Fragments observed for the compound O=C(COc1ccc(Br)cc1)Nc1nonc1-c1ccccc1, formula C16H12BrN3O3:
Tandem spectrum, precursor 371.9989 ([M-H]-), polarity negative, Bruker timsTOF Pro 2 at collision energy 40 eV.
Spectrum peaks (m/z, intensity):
78.9193 | 59 Br-; 170.9453 | 100 C6H4BrO-; 194.9556 | 9; 252.9609 | 3
